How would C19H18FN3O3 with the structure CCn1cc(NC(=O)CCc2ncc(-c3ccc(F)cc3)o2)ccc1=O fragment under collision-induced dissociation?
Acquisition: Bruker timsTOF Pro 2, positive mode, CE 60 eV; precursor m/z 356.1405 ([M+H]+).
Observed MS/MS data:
{"peaks": {"93.045": [5, "C5H5N2+"], "101.039": 12, "109.045": [3, "C7H6F+"], "111.056": [4, "C5H7N2O+"], "115.055": 3, "121.045": 100, "123.024": 8, "134.047": [3, "C7H6N2O+"], "135.061": 5, "139.087": 2, "147.056": [3, "C8H7N2O+"], "176.051": [8, "C10H7FNO+"]}}
CCS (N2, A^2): 193.0
